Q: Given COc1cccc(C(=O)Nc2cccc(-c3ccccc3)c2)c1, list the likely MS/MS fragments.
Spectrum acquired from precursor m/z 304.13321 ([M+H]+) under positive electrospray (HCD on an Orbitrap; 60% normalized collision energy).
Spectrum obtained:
135.04378	100	C8H7O2+
125.05938	64
95.04876	23	C6H7O+
153.06967	10	C12H9+
92.02532	9	C6H4O+
107.04881	9	C7H7O+
94.04095	6	C6H6O+
79.05385	6	C6H7+
77.03820	5	C6H5+
152.06178	5	C12H8+
168.08093	3	C12H10N+
141.06966	3
53.03828	3
109.06436	2	C7H9O+
